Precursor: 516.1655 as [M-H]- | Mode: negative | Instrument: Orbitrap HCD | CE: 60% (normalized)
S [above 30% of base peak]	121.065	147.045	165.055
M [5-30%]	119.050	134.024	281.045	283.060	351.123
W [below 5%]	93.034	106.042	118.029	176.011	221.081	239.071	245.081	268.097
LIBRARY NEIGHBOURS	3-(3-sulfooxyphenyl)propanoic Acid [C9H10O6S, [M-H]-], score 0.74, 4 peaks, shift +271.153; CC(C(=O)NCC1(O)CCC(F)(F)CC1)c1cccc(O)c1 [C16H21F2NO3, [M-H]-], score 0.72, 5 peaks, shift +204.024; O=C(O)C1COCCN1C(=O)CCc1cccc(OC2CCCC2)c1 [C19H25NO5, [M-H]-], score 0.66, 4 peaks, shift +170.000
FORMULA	C29H27NO8
FRAGMENTS	165.055 C9H9O3-, 147.045 C9H7O2-, 121.065 C8H9O-
CLASS	Benzophenones
SMILES	O=C(O)CCc1cc(C(=O)c2ccc(OC3CCCC3)cc2O)ccc1OCc1ccc2c(=O)[nH]oc2c1
